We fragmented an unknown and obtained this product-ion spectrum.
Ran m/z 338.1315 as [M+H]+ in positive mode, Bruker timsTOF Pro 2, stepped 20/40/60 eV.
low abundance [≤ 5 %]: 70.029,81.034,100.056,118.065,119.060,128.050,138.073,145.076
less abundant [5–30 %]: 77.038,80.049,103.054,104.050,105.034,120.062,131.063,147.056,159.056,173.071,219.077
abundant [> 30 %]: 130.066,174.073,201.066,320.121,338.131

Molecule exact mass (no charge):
337.1238
Which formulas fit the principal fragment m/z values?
320.121 C16H16F2N3O2+, 201.066 C11H9N2O2+, 174.073 C8H10F2NO+, 159.056 C9H7N2O+, 147.056 C8H7N2O+, 120.062 C5H8F2N+, 104.050 C4H7FNO+, 77.038 C6H5+
Identify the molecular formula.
C16H17F2N3O3
SMILES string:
O=C(CCc1nnc(-c2ccccc2)o1)N1CC(F)(F)CC1CO
